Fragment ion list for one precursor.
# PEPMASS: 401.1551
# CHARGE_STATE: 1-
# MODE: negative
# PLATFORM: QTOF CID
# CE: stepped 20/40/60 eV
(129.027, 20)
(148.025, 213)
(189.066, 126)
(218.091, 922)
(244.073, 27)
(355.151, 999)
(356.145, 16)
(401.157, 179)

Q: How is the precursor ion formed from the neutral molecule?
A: [M+HCOO]-
Q: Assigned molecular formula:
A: C15H19F3N6O
Q: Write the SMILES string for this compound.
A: C1(CNC(=O)NCc2cnn(C)c2)CCc2nc(C(F)(F)F)cn2C1
